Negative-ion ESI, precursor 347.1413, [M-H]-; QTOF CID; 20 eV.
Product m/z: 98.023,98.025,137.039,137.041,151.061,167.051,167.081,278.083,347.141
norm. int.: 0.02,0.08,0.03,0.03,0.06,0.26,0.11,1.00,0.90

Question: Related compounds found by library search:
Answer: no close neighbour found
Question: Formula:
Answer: C18H21FN2O4
Question: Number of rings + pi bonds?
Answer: 9
Question: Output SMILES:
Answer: C1(C(=O)NCCc2cc(F)cc3c2OCOC3)CC(=O)N(C2CC2)C1
